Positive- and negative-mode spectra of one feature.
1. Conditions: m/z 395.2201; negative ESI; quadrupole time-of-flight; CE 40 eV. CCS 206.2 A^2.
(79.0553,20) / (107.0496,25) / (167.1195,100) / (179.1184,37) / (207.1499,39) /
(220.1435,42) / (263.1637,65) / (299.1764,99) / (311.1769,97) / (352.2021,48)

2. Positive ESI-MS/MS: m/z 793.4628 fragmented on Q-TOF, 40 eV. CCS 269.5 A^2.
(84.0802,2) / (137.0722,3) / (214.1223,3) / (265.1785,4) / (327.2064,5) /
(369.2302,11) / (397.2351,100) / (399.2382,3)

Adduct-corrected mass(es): 396.2274 from 395.2201 as [M-H]-, 396.2278 from 793.4628 as [2M+H]+.
{"formula": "C21H28N6O2", "fragments": "from the [2M+H]+ precursor, 397.2351 C21H29N6O2+, 327.2064 C20H27N2O2+, 265.1785 C12H21N6O+, 137.0722 C7H9N2O+", "smiles": "O=C(NC1CCN(C(=O)CCc2ccccc2)CC1)C1CCc2nnnn2CC1"}
